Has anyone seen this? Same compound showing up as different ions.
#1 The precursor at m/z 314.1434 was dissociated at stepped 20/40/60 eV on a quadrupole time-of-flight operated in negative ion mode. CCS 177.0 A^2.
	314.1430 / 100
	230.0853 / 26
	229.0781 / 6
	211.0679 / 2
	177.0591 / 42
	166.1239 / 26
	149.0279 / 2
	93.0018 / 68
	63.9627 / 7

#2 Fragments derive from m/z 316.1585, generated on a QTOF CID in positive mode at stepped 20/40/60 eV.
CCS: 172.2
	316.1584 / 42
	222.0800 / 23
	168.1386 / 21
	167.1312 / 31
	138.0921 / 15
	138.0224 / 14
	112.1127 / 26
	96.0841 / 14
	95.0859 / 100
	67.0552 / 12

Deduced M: 315.1507 from 314.1434 as [M-H]-; 315.1512 from 316.1585 as [M+H]+.
Formula	C15H25NO4S
Fragments	from the [M+H]+ precursor, 222.0800 C8H16NO4S+, 168.1386 C10H18NO+, 167.1312 C10H17NO+, 112.1127 C7H14N+, 95.0859 C7H11+
Smiles	CC(C(=O)NCC1(C2CC2)CC1)S(=O)(=O)C1CCOCC1
